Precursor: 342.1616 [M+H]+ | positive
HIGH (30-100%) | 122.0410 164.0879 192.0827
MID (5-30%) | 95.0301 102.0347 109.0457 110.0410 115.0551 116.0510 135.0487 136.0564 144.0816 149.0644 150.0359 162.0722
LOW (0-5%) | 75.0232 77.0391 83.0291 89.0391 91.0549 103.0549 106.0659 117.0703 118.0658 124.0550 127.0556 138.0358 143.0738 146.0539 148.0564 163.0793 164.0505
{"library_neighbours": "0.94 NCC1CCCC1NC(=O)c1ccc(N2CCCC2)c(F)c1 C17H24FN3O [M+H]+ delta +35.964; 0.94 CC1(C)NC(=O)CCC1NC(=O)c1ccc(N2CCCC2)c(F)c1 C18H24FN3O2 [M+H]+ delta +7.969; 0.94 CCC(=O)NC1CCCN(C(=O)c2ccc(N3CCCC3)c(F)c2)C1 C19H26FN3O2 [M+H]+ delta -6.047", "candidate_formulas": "C19H20FN3O2 (+1.1 ppm), C14H23F4N3S (-1.6 ppm), C15H29Cl2NO3 (+5.5 ppm); 42 CHNOPSFCl formulas within 10 ppm", "formula": "C19H20FN3O2", "fragments": "192.0827 C11H11FNO+, 164.0879 C10H11FN+, 150.0359 C8H5FNO+, 136.0564 C8H7FN+, 135.0487 C8H6FN+, 122.0410 C7H5FN+, 109.0457 C7H6F+, 95.0301 C6H4F+", "rdbe": "11", "smiles": "NC(=O)Cc1ccc(NC(=O)c2ccc(N3CCCC3)c(F)c2)cc1", "instrument": "Bruker timsTOF Pro 2", "collision_energy": "60 eV", "ccs": "188.9"}
